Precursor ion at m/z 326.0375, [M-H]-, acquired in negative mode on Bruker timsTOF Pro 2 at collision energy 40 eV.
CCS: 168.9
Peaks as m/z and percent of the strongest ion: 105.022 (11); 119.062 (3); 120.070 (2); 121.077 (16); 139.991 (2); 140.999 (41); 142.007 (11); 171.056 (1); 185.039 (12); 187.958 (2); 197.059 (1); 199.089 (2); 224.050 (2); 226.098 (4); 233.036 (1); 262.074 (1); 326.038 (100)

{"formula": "C13H14ClN3O3S", "groups": "phenol, aniline nitrogen, sulfonamide, benzene ring, imidazole, aryl chloride", "smiles": "C1CCn2c(S(=O)(=O)Nc3cc(O)ccc3Cl)cnc2C1"}
